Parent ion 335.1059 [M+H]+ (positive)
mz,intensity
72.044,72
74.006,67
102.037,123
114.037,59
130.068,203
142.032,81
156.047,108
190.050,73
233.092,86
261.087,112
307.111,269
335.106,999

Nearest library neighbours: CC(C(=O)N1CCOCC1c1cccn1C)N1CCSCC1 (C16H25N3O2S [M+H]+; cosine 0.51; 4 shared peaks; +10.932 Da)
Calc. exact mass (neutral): 334.0987
Based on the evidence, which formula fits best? C16H18N2O4S
Precursor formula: C16H19N2O4S+
Assign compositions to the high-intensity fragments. 307.111 C15H19N2O3S+, 130.068 C6H12NS+, 102.037 C4H8NS+
From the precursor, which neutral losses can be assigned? CO (carbon monoxide) to 307.111
Number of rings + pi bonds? 9
Best-matching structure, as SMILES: COC(=O)c1ccc(N2C(=O)CC(N3CCSCC3)C2=O)cc1
Instrument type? Orbitrap ID-X, MSn scans merged into one pseudo-MS2
Collision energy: stepped or merged NCE 20/40/45/60
